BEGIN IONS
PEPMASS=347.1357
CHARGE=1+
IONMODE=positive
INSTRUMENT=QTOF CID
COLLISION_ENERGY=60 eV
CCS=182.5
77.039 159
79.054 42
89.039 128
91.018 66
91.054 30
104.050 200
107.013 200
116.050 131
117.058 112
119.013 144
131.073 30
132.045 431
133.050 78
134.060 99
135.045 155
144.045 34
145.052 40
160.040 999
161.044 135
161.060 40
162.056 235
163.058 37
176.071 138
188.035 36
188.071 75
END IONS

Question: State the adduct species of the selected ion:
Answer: [M+H]+
Question: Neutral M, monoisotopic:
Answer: 346.1277
Question: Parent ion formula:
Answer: C16H19N4O5+
Question: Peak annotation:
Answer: 135.045 C8H7O2+, 119.013 C7H3O2+, 107.013 C6H3O2+, 91.054 C7H7+, 91.018 C6H3O+, 89.039 C7H5+, 79.054 C6H7+, 77.039 C6H5+
Question: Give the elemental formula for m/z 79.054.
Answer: C6H7+
Question: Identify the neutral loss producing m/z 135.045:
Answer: C8H12N4O3
Question: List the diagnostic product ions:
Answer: 77.039 = phenyl
Question: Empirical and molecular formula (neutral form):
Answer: C16H18N4O5
Question: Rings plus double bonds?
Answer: 10
Question: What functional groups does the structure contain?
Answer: ester, amide, benzene ring
Question: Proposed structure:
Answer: Cc1c(C(=O)OCC(=O)N(C)C)nnn1-c1ccc2c(c1)OCCO2
